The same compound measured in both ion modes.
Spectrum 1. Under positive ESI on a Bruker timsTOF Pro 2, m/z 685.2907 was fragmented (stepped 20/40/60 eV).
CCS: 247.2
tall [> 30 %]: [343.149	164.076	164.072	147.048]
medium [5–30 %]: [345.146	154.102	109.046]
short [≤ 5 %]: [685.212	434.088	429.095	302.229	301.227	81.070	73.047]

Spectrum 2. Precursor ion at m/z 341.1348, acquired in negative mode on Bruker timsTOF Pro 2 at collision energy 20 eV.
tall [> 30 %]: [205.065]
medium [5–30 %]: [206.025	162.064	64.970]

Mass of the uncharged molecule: 342.1417 from 685.2907 as [2M+H]+, 342.1421 from 341.1348 as [M-H]-.
What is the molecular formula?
C16H23FN2O3S
Which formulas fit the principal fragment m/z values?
from the [M-H]- precursor, 205.065 C7H13N2O3S-; 64.970 HO2S-
Molecular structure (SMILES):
CC(Cc1ccc(F)cc1)NC(=O)NCC1CCS(=O)(=O)CC1
